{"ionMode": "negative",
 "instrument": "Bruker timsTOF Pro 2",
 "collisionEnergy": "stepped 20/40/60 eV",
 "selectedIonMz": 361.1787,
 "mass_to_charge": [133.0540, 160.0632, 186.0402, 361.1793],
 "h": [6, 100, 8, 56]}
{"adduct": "[M-H]-", "candidate_formulas": "C20H22N6O (+1.3 ppm), C18H27N4O2P (-3.3 ppm), C10H28FN6O5P (+4.7 ppm); 57 CHNOPSFCl formulas within 10 ppm", "formula": "C20H22N6O", "smiles": "O=C(NCC1CCc2ccccc2CC1)Nc1cnn(-c2ncccn2)c1"}
